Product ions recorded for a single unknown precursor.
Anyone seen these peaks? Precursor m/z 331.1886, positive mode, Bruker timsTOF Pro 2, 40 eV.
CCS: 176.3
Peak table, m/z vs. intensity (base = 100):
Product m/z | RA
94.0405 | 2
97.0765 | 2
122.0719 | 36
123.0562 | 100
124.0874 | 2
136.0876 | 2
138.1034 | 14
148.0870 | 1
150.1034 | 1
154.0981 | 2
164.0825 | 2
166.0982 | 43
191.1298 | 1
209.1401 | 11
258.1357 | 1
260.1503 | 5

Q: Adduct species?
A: [M+H]+
Q: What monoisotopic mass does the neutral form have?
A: 330.1804
Q: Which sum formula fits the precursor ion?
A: C16H23N6O2+
Q: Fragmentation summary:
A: 209.1401 C10H17N4O+; 166.0982 C8H12N3O+; 138.1034 C7H12N3+; 123.0562 C6H7N2O+; 122.0719 C6H8N3+
Q: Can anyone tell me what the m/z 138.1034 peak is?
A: C7H12N3+
Q: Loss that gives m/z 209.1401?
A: C6H6N2O
Q: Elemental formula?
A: C16H22N6O2
Q: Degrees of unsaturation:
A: 9
Q: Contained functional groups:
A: amide, aniline nitrogen, morpholine, pyrazole, pyrimidine
Q: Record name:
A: 4-[4-(3-ethyl-1H-pyrazole-5-carbonyl)morpholin-2-yl]-N,N-dimethylpyrimidin-2-amine
Q: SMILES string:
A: CCc1cc(C(=O)N2CCOC(c3ccnc(N(C)C)n3)C2)[nH]n1
